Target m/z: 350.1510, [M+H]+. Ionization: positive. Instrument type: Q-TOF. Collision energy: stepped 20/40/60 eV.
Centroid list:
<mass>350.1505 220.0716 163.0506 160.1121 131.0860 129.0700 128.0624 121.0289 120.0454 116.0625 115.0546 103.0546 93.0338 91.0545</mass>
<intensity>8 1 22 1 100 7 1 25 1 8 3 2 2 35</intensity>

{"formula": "C20H19N3O3", "smiles": "O=C(COc1ccc(-c2nnco2)cc1)NC(c1ccccc1)C1CC1"}
